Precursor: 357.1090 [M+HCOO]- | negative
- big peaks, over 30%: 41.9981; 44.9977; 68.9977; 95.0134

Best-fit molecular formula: C17H16N2O4
What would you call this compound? Piromelatine
Write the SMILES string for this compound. c12ccc(OC)cc1c(CCNC(=O)c1cc(=O)cco1)c[nH]2
MS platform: Orbitrap ID-X
Collision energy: NCE 60
